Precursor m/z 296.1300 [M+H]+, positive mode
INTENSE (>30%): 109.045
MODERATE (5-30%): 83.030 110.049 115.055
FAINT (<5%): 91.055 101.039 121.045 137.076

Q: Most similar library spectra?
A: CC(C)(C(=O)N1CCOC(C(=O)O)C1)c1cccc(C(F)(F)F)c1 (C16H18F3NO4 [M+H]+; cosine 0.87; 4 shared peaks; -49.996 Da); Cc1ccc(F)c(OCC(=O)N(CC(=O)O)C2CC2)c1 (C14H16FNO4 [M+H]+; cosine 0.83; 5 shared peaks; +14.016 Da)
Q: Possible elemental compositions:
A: C16H14FN5 (-2.0 ppm), C15H18FNO4 (+2.5 ppm), C13H18ClN5O (+9.3 ppm); 27 CHNOPSFCl formulas within 10 ppm
Q: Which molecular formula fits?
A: C15H18FNO4
Q: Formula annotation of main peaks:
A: 109.045 C7H6F+
Q: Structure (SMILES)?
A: CC(C)(C(=O)N1CCOC(C(=O)O)C1)c1ccccc1F
Q: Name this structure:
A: 4-[2-(2-fluorophenyl)-2-methylpropanoyl]morpholine-2-carboxylic acid
Q: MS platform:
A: Bruker timsTOF Pro 2
Q: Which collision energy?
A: 60 eV
Q: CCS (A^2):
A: 159.4
